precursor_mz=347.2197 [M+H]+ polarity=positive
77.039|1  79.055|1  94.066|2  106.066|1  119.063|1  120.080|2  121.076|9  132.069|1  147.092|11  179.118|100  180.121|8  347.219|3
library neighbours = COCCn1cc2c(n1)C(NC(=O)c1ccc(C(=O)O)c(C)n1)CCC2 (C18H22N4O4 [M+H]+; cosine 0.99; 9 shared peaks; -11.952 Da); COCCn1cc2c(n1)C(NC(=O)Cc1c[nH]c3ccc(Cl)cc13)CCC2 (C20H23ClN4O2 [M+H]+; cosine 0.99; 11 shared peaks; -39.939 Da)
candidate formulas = C12H29F3N6S (-0.7 ppm), C17H26N6O2 (+2.0 ppm), C19H32F2OS (-5.1 ppm), C25H27F (+7.9 ppm), C22H26N4 (-9.6 ppm); 29 CHNOPSFCl formulas within 10 ppm
formula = C17H26N6O2
fragments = 179.118 C10H15N2O+; 147.092 C9H11N2+; 121.076 C7H9N2+
smiles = COCCn1cc2c(n1)C(NC(=O)c1cn(C(C)(C)C)nn1)CCC2
name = 1-tert-butyl-N-[2-(2-methoxyethyl)-4,5,6,7-tetrahydro-2H-indazol-7-yl]-1H-1,2,3-triazole-4-carboxamide
instrument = Bruker timsTOF Pro 2
collision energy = stepped 20/40/60 eV
ccs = 190.4
